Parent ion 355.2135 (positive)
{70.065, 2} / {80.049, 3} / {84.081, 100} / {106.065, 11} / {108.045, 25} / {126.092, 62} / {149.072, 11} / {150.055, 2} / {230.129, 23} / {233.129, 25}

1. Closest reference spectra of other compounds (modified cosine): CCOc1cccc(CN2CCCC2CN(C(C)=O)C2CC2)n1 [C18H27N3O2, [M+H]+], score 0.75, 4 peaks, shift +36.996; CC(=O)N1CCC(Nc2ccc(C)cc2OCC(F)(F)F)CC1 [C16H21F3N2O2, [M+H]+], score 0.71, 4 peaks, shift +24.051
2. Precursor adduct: [M+H]+
3. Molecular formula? C20H26N4O2
4. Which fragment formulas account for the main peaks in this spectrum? 233.129 C13H17N2O2+, 230.129 C13H16N3O+, 126.092 C7H12NO+, 108.045 C6H6NO+, 84.081 C5H10N+
5. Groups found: amide; pyridine; piperidine
6. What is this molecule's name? 5-(1-acetylpiperidin-2-yl)-1-methyl-N-[1-(pyridin-2-yl)ethyl]-1H-pyrrole-2-carboxamide
7. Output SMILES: CC(=O)N1CCCCC1c1ccc(C(=O)NC(C)c2ccccn2)n1C
8. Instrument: Bruker timsTOF Pro 2
9. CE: stepped 20/40/60 eV
10. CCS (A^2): 192.6
